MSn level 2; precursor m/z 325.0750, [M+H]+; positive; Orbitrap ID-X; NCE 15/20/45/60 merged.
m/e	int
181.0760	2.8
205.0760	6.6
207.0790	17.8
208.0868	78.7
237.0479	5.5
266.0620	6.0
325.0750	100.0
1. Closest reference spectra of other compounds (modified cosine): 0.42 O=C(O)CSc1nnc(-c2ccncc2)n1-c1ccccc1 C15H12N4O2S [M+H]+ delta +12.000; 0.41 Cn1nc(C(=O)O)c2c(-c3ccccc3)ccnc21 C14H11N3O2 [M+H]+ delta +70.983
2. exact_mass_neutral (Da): 324.0681
3. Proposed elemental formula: C16H12N4O2S
4. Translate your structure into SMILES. O=C(O)CSc1nnc2n(-c3ccccc3)c3ccccc3n12
